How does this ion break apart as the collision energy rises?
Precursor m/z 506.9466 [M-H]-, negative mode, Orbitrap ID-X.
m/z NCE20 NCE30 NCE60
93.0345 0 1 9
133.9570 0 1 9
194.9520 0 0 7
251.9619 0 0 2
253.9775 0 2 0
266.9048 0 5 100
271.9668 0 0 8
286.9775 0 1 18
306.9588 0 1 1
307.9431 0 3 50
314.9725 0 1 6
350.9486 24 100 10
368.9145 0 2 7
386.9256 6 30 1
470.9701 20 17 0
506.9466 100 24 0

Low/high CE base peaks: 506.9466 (C22H11Cl4N2O4-) / 266.9048 (C8H3Cl4N2-).
Composition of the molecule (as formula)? C22H12Cl4N2O4. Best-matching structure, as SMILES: O=C(c1ccccc1O)c1[nH]c(Cl)c(Cl)c1-n1c(C(=O)c2ccccc2O)cc(Cl)c1Cl. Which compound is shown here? Marinopyrrole A. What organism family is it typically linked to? Streptomycetaceae.
